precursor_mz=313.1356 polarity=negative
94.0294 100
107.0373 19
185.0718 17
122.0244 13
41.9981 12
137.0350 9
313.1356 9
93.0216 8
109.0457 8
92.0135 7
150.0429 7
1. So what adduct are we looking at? [M-H]-
2. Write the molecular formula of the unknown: C18H19FN2O2
3. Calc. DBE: 10
4. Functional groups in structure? amide, benzene ring, pyridine, piperidine, aryl fluoride
5. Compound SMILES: O=C(c1ccc[nH]c1=O)N1CCC(Cc2ccc(F)cc2)CC1
6. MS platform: Orbitrap ID-X
7. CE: NCE 60
